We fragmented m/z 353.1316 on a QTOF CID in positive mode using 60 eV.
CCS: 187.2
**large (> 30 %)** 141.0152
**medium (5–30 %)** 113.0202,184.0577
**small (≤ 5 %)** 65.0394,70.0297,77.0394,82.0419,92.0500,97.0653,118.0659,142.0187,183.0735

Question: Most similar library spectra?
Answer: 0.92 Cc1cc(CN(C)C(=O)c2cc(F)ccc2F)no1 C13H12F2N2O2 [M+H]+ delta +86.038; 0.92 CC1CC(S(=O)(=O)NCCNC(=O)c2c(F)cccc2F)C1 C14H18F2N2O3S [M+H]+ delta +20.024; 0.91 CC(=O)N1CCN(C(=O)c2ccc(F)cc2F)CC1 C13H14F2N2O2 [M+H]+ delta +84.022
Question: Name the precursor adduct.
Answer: [M+H]+
Question: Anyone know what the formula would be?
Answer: C17H18F2N2O4
Question: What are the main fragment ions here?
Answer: 184.0577 C9H8F2NO+, 183.0735 C9H9F2N2+, 141.0152 C7H3F2O+, 113.0202 C6H3F2+, 92.0500 C6H6N+
Question: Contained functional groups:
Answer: ester, amide, methoxy, benzene ring, aryl fluoride
Question: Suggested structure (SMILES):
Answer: COC(=O)C12CC(C(=O)NCCNC(=O)c3c(F)cccc3F)(C1)C2
Question: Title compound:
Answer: methyl 3-({2-[(2,6-difluorophenyl)formamido]ethyl}carbamoyl)bicyclo[1.1.1]pentane-1-carboxylate
